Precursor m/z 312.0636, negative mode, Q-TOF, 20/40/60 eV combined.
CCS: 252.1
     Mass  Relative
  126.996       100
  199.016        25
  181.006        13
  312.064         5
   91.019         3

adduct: [M-H]-
formula: C14H16ClNO5
fragments: 181.006 C9H6ClO2-, 126.996 C6H4ClO-, 91.019 C6H3O-
rdbe: 7
smiles: CC(Oc1ccccc1Cl)C(=O)N1CCOCC1C(=O)O
